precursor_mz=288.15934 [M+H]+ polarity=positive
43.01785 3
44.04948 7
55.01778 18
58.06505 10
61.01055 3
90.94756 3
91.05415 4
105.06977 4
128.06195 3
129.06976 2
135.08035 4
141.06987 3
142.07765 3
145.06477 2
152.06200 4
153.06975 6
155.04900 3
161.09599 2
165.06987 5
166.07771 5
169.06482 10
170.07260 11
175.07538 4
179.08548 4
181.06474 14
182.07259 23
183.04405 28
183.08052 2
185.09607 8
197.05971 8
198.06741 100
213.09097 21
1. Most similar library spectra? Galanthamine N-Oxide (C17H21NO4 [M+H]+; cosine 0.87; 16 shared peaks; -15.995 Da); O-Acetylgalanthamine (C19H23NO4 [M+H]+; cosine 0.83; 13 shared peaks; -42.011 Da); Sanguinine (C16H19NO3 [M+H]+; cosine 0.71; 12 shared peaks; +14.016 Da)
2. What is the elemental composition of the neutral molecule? C17H21NO3
3. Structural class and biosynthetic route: Alkaloids; Tyrosine alkaloids
4. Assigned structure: COc1ccc2c3c1OC1CC(O)C=CC31CCN(C)C2
5. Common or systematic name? galanthamine
6. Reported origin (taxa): Narcissus confusus, Lycoris sanguinea, Lycoris radiata and 53 more
7. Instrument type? Orbitrap ID-X
8. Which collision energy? 60% (normalized)
